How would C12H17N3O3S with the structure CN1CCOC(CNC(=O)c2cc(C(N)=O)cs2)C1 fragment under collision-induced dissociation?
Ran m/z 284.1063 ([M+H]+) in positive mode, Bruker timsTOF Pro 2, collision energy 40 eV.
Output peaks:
**below 5%** 126.001
**5-30%** 110.990, 135.986, 86.097, 120.009, 155.993
**above 30% of base peak** 153.997, 114.092
CCS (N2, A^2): 166.4
